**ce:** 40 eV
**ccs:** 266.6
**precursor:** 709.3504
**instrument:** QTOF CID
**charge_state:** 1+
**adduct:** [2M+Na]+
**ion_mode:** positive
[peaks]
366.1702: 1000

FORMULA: C18H22FN5O
FRAGMENTS: 366.1702 C18H22FN5NaO+
